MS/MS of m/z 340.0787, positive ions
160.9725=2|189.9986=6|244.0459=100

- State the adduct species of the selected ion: [M+H]+
- If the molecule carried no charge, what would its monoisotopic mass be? 339.0711
- Formula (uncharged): C14H17N3O3S2
- Note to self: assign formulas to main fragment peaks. 244.0459 C10H14NO2S2+, 189.9986 C6H8NO2S2+
- Report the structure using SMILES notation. Cc1ccc(S(=O)(=O)N2CCCC(Oc3ncccn3)C2)s1
- Instrument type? Orbitrap ID-X
- Collision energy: NCE 15
